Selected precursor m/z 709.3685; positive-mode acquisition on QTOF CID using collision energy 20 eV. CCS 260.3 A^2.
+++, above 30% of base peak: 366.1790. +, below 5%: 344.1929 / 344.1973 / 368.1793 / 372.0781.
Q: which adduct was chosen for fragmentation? [2M+Na]+. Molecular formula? C19H25N3O3.
